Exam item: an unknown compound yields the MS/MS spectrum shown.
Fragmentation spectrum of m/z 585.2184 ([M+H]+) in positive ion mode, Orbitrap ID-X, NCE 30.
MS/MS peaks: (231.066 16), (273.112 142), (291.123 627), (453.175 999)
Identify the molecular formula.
C27H36O14
Structure, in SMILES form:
c1c(C)oc2cc3c(c(OC)c2c1=O)CC(C(C)(C)OC1OC(COC2OCC(O)(CO)C2O)C(O)C(O)C1O)O3
